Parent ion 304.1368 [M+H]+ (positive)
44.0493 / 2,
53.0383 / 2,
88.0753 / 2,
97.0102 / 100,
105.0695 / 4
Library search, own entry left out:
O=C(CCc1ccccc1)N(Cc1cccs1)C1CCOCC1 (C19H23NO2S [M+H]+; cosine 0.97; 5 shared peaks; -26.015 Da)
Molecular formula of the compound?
C17H21NO2S
Fragment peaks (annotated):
105.0695 C8H9+; 97.0102 C5H5S+
Functional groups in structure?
amide, methoxy, benzene ring, thiophene
Translate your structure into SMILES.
c1ccc(CCC(=O)N(CCOC)Cc2ccsc2)cc1
Instrument:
Orbitrap ID-X
Energy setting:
NCE 60%
